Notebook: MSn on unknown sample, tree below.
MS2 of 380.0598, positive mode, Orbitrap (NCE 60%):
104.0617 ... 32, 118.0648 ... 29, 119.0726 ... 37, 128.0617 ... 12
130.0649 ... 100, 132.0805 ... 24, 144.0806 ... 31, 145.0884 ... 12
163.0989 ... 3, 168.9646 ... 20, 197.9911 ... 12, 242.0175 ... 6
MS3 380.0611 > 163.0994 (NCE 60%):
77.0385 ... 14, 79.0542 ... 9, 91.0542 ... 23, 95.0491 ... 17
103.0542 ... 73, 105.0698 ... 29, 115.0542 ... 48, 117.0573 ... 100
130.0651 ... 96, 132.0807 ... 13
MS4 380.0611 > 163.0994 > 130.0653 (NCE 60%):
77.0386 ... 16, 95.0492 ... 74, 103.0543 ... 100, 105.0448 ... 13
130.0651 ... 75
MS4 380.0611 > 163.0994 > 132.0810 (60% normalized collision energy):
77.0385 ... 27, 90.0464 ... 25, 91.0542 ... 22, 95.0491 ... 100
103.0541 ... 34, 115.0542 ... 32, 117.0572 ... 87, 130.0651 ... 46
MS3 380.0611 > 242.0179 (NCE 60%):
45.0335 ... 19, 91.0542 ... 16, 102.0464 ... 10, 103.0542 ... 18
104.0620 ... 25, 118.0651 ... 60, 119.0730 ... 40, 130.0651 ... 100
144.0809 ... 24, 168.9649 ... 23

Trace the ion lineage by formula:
C16H19BrN3O3+ -(C6H6BrN2O2)-> C10H13NO+ -(CH5O)-> C9H8N+
C16H19BrN3O3+ -(C6H6BrN2O2)-> C10H13NO+ -(CH3O)-> C9H10N+
C16H19BrN3O3+ -(C6H6N2O2)-> C10H13BrNO+
{"adduct": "[M+H]+", "formula": "C16H18BrN3O3", "smiles": "Cc1cc(CNC(=O)N2CCOC(c3ccccc3Br)C2)on1"}
